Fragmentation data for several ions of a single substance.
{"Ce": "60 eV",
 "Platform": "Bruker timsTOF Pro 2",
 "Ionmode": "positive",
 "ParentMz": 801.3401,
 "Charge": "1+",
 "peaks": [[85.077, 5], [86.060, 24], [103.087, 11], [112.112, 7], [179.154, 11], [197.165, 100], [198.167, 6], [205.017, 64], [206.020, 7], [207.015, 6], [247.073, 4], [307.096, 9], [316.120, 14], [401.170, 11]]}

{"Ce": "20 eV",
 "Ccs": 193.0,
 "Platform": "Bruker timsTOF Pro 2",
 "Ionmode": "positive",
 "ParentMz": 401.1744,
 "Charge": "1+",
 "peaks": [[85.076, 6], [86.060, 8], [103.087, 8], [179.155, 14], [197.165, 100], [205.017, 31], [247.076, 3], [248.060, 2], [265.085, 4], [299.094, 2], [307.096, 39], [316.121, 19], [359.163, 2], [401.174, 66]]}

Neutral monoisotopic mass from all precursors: 400.1664 from 801.3401 as [2M+H]+, 400.1671 from 401.1744 as [M+H]+.
Question: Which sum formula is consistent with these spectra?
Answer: C21H25ClN4O2
Question: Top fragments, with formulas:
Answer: from the [2M+H]+ precursor, 316.120 C17H19ClN3O+; 205.017 C10H6ClN2O+; 197.165 C11H21N2O+; 179.154 C11H19N2+; 86.060 C4H8NO+
Question: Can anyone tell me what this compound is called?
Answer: 1-{4-[3-(3-chlorophenyl)-1H-pyrazole-4-carbonyl]-1,4-diazaspiro[5.5]undecan-1-yl}ethan-1-one
Question: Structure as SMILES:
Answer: CC(=O)N1CCN(C(=O)c2c[nH]nc2-c2cccc(Cl)c2)CC12CCCCC2
